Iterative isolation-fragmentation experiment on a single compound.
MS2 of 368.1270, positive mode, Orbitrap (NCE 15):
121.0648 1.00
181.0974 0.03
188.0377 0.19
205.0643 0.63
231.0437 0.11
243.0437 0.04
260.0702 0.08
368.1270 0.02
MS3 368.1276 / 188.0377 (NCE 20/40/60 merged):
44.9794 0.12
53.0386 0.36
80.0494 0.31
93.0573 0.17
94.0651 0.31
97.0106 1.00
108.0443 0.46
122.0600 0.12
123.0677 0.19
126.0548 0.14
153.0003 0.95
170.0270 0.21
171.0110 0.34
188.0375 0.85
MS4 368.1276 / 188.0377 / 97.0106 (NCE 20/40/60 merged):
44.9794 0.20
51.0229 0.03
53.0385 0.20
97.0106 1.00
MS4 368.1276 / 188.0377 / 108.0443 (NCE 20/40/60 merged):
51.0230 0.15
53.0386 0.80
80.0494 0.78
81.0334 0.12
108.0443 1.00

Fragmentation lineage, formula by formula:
C16H22N3O5S+, minus C9H12N2O2 gives C7H10NO3S+, minus C2H5NO3 gives C5H5S+
C16H22N3O5S+, minus C9H12N2O2 gives C7H10NO3S+, minus CH4O2S gives C6H6NO+
Which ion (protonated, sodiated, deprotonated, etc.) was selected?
[M+H]+
Provide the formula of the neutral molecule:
C16H21N3O5S
Best-matching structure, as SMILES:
N(Cc1ccc(OC)cc1)C(=O)N1CC2(C1)C(C(N)=O)CCS2(=O)=O
